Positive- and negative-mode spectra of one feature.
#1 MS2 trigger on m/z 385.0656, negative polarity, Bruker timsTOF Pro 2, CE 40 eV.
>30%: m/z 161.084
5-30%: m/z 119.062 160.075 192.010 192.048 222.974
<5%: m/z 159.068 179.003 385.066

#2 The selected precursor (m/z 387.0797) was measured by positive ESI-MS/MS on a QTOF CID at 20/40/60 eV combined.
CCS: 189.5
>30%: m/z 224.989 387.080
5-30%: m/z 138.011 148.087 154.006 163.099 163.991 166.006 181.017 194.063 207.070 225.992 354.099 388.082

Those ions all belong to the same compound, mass 386.0729 from 385.0656 as [M-H]-; 386.0724 from 387.0797 as [M+H]+.
Formula	C17H15ClN6OS
Fragments	from the [M+H]+ precursor, 224.989 C9H6ClN2OS+, 207.070 C9H11N4S+, 163.099 C8H11N4+
Smiles	Cc1nc2nc(SCc3nc4ccc(Cl)cc4c(=O)[nH]3)nn2c(C)c1C
